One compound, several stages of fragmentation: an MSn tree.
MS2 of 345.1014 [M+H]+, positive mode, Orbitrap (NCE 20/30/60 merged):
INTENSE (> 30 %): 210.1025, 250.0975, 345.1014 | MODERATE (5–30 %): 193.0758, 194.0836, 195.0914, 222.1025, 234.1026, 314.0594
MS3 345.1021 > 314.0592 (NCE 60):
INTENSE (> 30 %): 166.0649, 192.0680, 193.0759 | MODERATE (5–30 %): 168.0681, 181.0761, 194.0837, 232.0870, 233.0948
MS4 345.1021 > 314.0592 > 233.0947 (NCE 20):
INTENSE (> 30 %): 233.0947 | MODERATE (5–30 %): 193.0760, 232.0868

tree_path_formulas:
C16H17N4O3S+ -(CH5N)-> C15H12N3O3S+ -(HO3S)-> C15H11N3+
- Chemical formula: C16H16N4O3S
- Top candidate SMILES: CNS(=O)(=O)CC(=O)Nc1ccc(-n2ncc3ccccc32)cc1
